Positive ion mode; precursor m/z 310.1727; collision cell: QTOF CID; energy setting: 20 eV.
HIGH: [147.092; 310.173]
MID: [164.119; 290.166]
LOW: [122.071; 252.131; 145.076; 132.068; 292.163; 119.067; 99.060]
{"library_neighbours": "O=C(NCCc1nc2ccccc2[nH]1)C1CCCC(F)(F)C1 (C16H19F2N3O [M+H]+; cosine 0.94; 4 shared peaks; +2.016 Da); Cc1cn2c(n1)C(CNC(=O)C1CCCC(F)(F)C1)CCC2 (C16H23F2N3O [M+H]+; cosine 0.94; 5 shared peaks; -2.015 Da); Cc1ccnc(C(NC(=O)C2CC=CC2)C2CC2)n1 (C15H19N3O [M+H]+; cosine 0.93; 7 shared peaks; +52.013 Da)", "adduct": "[M+H]+", "formula": "C16H21F2N3O", "fragments": "290.166 C16H21FN3O+; 147.092 C9H11N2+; 122.071 C6H8N3+", "smiles": "Cc1ccnc(C(NC(=O)C2CCC(F)(F)CC2)C2CC2)n1", "name": "N-[cyclopropyl(4-methylpyrimidin-2-yl)methyl]-4,4-difluorocyclohexane-1-carboxamide"}
